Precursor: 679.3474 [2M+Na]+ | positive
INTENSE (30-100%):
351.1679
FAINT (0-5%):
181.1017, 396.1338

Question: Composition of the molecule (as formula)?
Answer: C19H24N2O3
Question: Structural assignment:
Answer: O=C1CCc2ccccc2N1CCC(=O)N1CCOCC1C1CC1
Question: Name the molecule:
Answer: 1-[3-(3-cyclopropylmorpholin-4-yl)-3-oxopropyl]-1,2,3,4-tetrahydroquinolin-2-one
Question: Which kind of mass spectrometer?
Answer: Bruker timsTOF Pro 2
Question: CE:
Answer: 60 eV
Question: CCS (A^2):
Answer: 261.8
